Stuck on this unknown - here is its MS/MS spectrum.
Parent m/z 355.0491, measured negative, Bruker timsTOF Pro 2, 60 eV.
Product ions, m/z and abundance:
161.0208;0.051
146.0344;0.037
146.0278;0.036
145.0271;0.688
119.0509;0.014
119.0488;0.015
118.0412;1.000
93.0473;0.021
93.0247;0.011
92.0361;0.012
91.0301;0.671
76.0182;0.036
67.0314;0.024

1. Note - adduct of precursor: [M-H]-
2. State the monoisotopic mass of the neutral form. 356.0555
3. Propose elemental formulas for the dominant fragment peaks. 145.0271 C7H4F3-; 118.0412 C6H4N3-
4. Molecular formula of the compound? C14H11F3N4O2S
5. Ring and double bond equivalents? 10
6. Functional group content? sulfonamide; benzene ring; pyridine; trifluoromethyl
7. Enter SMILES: O=S(=O)(NCc1nnc2ccccn12)c1ccc(C(F)(F)F)cc1
